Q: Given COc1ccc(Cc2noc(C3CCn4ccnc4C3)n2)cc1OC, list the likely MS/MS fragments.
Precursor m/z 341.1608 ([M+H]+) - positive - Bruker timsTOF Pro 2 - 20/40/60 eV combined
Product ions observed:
above 30% of base peak at m/z 341.1617	151.0759.
5-30% at m/z 135.0444	121.0766	107.0494.
below 5% at m/z 149.0715	136.0514	106.0416	105.0336	91.0544	90.0467	79.0544	77.0388.
